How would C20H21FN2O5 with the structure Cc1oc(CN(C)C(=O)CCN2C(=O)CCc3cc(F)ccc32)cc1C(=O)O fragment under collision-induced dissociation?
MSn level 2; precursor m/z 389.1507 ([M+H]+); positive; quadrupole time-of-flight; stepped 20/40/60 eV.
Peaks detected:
tall (over 30%): [121.0291 139.0398 220.0777 [C12H11FNO2+] 251.1198 [C13H16FN2O2+]]
medium (5 to 30%): [150.0721 [C9H9FN+] 166.0673 [C9H9FNO+] 178.0672 [C10H9FNO+]]
short (up to 5%): [79.0189 93.0339 [C6H5O+] 130.0659 389.1517 [C20H22FN2O5+]]
CCS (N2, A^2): 192.5
